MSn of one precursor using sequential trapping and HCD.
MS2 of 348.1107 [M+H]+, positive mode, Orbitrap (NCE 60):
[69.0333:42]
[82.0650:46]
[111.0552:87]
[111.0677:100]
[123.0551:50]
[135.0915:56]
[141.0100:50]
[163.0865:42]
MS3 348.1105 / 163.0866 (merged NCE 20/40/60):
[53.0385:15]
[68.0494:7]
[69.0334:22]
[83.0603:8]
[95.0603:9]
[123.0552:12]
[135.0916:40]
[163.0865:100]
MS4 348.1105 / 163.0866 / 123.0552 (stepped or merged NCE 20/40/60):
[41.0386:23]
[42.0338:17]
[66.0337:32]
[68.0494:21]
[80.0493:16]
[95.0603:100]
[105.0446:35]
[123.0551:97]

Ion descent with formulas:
C17H19ClN3O3+, minus C8H8ClNO2 gives C9H11N2O+, minus C3H4 gives C6H7N2O+
FORMULA	C17H18ClN3O3
SMILES	c1ccc(OCC(=O)N2CC(Cn3nc(C)ccc3=O)C2)cc1Cl
